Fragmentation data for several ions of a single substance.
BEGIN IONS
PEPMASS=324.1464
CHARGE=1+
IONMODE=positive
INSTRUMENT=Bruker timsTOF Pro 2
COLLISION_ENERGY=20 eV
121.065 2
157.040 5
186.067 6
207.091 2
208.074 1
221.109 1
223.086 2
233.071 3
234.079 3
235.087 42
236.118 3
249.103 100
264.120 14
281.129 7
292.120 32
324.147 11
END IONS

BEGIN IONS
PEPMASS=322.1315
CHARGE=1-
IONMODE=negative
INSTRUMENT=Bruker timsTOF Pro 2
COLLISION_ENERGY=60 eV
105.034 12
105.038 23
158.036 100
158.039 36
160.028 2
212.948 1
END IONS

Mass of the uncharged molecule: 323.1391 from 324.1464 as [M+H]+, 323.1388 from 322.1315 as [M-H]-.
Identify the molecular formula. C17H17N5O2
Fragmentation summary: from the [M+H]+ precursor, 292.120 C16H14N5O+
Chemical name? 2-methoxy-N-[3-(1-methyl-1H-1,2,3,4-tetrazol-5-yl)phenyl]-2-phenylacetamide
What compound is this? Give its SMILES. COC(C(=O)Nc1cccc(-c2nnnn2C)c1)c1ccccc1
